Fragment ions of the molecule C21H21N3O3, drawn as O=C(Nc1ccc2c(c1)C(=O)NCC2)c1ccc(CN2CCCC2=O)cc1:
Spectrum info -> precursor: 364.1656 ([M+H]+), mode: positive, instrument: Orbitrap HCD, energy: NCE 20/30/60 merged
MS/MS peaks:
<mzs>364.1654 279.1130 236.1071 202.0864 119.0491 118.0413 91.0542 90.0464</mzs>
<intensities>0.45 1.00 0.09 0.10 0.88 0.39 0.13 0.16</intensities>
<annotation>"C21H22N3O3+" "C17H15N2O2+" "C16H14NO+" "C12H12NO2+" "C8H7O+" "C8H6O+" "C7H7+" "C7H6+"</annotation>
